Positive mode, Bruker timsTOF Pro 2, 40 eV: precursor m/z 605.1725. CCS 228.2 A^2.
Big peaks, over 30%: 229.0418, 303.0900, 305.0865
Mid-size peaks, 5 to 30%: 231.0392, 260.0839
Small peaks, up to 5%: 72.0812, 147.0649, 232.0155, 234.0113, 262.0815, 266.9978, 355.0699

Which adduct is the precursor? [2M+H]+. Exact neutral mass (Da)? 302.0822. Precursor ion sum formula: C32H31Cl2N4O4+. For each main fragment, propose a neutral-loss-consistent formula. 303.0900 C16H16ClN2O2+, 260.0839 C15H15ClNO+, 229.0418 C14H10ClO+. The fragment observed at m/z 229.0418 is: C14H10ClO+. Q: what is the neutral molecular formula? C16H15ClN2O2. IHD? 10. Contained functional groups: urea, benzene ring, aryl chloride. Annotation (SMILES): CN1C(=O)NC2CC1(C)Oc1c2cc(Cl)c2ccccc12.
